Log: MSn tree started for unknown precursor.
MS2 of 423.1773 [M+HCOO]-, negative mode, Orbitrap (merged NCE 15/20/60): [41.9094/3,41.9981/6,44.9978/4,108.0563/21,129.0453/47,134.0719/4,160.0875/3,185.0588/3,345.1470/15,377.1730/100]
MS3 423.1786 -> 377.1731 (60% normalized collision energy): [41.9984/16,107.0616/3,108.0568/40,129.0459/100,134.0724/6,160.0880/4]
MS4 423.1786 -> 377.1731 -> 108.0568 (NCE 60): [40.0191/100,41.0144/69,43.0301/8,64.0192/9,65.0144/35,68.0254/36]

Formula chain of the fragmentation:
C21H23N6O4- -(CH2O2)-> C20H21N6O2- -(C15H15N3O2)-> C5H6N3-
formula	C20H22N6O2
smiles	c1cc2cc(C(=O)NCC3CC(OC)CN3c3cc(C)ncn3)cnc2cn1
